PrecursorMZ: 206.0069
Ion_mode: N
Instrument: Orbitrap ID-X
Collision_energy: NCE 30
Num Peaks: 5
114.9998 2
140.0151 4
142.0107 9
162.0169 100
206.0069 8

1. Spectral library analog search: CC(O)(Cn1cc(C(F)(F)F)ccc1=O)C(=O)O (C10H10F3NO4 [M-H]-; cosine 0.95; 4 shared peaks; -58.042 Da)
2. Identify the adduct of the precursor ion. [M-H]-
3. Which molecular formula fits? C7H4F3NO3
4. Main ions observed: 162.0169 C6H3F3NO-; 142.0107 C6H2F2NO-; 140.0151 C6H3FNO2-
5. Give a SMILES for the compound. O=C(O)c1cc(C(F)(F)F)c[nH]c1=O
